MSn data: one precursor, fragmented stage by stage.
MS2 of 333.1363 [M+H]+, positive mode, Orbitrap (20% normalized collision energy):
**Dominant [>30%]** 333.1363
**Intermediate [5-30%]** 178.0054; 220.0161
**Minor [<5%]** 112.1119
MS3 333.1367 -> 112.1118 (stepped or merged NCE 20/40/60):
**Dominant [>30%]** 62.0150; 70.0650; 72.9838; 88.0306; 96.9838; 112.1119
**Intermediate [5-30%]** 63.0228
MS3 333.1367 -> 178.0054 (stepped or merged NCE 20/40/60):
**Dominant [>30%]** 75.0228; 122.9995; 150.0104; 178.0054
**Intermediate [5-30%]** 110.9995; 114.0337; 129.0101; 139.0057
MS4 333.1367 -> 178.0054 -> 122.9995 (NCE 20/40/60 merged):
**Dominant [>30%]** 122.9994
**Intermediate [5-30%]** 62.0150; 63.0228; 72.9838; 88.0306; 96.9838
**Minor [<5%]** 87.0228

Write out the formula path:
C18H22ClN2O2+ -(C11H8ClNO2)-> C7H14N+
C18H22ClN2O2+ -(C9H17NO)-> C9H5ClNO+ -(C2HNO)-> C7H4Cl+
formula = C18H21ClN2O2
smiles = Cc1onc(-c2ccccc2Cl)c1C(=O)N1CC(C)CC(C)C1
name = 1-{[3-(2-chlorophenyl)-5-methyl-4-isoxazolyl]carbonyl}-3,5-dimethylpiperidine
